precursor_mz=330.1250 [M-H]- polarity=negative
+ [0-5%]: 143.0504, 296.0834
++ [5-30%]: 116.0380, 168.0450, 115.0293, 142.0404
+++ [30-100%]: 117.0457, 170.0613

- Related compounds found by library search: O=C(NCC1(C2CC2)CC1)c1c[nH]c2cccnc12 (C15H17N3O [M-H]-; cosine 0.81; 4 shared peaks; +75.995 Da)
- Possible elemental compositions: C20H17N3O2 (+0.6 ppm), C10H23F2N5OS2 (+3.2 ppm), C10H20F3N5O2S (+10.0 ppm); 56 CHNOPSFCl formulas within 10 ppm
- Best-fit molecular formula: C20H17N3O2
- What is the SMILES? COc1ccc2cc(CNC(=O)c3c[nH]c4ncccc34)ccc2c1
- Instrument: Bruker timsTOF Pro 2
- Which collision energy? 60 eV
- Collision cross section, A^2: 191.4
